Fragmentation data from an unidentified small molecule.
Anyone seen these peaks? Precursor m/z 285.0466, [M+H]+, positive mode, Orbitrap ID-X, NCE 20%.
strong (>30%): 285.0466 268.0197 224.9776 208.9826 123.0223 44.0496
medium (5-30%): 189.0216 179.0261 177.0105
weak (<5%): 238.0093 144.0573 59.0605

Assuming [M+H]+, subtracting the adduct gives 285.0466 - 1.0073 = 284.0393 Da for the neutral.
Accurate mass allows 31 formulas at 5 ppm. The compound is C12H13ClN2O2S (+2.5 ppm, 7 rings plus double bonds).
Fragments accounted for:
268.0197 C12H11ClNO2S+, loss of ammonia (H3N)
224.9776 C10H6ClO2S+, loss of C2H8N2
208.9826 C10H6ClOS+, loss of C2H8N2O
123.0223 C2H7N2O2S+, loss of C10H7Cl
59.0605 C2H7N2+, loss of C10H7ClO2S
44.0496 C2H6N+, loss of C10H8ClNO2S
Based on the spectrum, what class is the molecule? Benzenoids > Naphthalenes > Naphthalene sulfonic acids and derivatives
Structure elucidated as NCCNS(=O)(=O)c1cccc2c(Cl)cccc12; its formula is C12H13ClN2O2S.
